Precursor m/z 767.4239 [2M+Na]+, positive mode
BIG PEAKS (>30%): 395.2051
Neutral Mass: 372.2161
Formula: C20H28N4O3
Precursor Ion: C40H56N8NaO6+
Instrument: Bruker timsTOF Pro 2
Collision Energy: 60 eV
Ccs: 285.5
